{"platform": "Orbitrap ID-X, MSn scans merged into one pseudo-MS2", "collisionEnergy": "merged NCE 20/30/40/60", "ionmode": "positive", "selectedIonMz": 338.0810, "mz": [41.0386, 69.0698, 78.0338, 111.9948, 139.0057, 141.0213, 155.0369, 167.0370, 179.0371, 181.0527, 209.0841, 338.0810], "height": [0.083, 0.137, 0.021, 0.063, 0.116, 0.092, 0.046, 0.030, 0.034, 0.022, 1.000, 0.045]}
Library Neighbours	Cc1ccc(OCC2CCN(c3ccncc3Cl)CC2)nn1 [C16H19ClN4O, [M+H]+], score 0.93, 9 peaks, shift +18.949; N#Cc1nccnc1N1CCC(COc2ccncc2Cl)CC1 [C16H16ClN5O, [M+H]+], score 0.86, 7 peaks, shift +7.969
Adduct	[M+H]+
Neutral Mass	337.0749
Formula	C16H17Cl2N3O
Precursor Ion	C16H18Cl2N3O+
Rdbe	9
Groups	pyridine; piperidine; aryl chloride
Smiles	Clc1cnccc1OCC1CCN(c2ccncc2Cl)CC1
